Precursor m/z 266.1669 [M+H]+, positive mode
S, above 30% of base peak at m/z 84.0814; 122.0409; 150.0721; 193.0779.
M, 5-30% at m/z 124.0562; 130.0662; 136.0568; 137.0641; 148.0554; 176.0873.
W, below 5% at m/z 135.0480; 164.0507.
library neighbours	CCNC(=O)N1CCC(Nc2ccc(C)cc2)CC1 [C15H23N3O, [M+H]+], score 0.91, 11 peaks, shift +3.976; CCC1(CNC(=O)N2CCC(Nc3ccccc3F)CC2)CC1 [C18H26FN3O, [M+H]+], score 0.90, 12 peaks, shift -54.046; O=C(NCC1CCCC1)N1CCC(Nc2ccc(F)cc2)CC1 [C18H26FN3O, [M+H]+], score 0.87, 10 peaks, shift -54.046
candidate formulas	C16H24ClN (-0.4 ppm), C14H20FN3O (+2.2 ppm), C14H23N3S (-6.2 ppm), C17H19N3 (+6.5 ppm), C9H23N5O2S (+9.0 ppm); 9 CHNOPSFCl formulas within 10 ppm
formula	C14H20FN3O
fragments	193.0779 C10H10FN2O+; 150.0721 C9H9FN+; 84.0814 C5H10N+
groups	aniline nitrogen, urea, benzene ring, piperidine, aryl fluoride
smiles	C1CN(C(=O)NCC)CCC1Nc1ccccc1F
instrument	Bruker timsTOF Pro 2
collision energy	40 eV
ccs	158.3
